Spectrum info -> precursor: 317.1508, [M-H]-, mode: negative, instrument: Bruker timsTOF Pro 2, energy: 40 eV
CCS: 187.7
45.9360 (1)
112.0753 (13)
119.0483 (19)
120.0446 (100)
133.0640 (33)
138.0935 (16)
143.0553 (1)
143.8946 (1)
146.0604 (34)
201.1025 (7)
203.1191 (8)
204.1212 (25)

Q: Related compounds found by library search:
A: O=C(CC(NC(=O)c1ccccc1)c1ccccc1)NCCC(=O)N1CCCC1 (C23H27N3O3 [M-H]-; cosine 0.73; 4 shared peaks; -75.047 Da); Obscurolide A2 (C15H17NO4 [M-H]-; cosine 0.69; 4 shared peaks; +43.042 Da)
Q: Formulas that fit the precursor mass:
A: C17H22N2O4 (+0.4 ppm), C16H25F2O2P (+6.5 ppm), C15H19FN6O (-7.4 ppm); 34 CHNOPSFCl formulas within 10 ppm
Q: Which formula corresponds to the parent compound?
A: C17H22N2O4
Q: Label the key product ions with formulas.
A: 201.1025 C12H13N2O-; 146.0604 C9H8NO-; 120.0446 C7H6NO-; 112.0753 C6H10NO-
Q: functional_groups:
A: carboxylic acid; amide; benzene ring
Q: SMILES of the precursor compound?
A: CC(C)C(=O)N1CCCN(C(=O)c2cccc(C(=O)O)c2)CC1
